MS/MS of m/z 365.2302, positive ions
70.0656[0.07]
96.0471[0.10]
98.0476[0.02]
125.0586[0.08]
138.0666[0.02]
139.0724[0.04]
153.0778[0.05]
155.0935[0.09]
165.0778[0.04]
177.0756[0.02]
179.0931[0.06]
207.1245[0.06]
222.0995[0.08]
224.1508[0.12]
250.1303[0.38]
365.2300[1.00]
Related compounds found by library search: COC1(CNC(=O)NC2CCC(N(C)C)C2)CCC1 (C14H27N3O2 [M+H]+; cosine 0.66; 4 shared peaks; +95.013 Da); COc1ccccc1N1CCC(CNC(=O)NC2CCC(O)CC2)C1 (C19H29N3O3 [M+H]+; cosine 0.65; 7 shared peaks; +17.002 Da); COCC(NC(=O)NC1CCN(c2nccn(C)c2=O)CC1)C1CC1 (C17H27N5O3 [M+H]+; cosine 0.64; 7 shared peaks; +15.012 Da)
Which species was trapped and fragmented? [M+H]+
Formula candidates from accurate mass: C17H28N6O3 (+1.7 ppm), C21H32O5 (-5.6 ppm), C15H27F3N6O (+8.5 ppm); 31 CHNOPSFCl formulas within 10 ppm
Determine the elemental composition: C17H28N6O3
Give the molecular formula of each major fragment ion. 250.1303 C11H16N5O2+, 224.1508 C10H18N5O+, 222.0995 C9H12N5O2+, 207.1245 C10H15N4O+, 179.0931 C8H11N4O+, 155.0935 C6H11N4O+, 125.0586 C7H9O2+, 70.0656 C4H8N+
Which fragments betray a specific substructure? 70.0656 = pyrrolinium (proline/pyrrolidine immonium)
Write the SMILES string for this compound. C(NC(=O)N1CCC(N(C)Cc2cc(=O)[nH]c(N)n2)C1)C1CCCCO1
Which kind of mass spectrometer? Bruker timsTOF Pro 2
Collision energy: 20/40/60 eV combined
CCS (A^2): 183.1
